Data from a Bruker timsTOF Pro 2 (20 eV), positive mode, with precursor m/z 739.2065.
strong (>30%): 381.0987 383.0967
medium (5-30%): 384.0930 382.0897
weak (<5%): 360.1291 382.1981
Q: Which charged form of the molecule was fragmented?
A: [2M+Na]+
Q: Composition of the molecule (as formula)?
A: C19H19ClN2O3
Q: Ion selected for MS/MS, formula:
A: C38H38Cl2N4NaO6+
